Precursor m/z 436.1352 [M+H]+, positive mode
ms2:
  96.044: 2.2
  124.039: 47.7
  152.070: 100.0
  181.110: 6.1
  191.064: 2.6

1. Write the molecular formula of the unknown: C20H25N3O4S2
2. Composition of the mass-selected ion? C20H26N3O4S2+
3. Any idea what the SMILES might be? CCOc1ccc(OCC)c(NS(=O)(=O)c2c(C)sc(C)c2-c2cc(C)[nH]n2)c1
4. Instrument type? Orbitrap ID-X
5. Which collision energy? NCE 60%
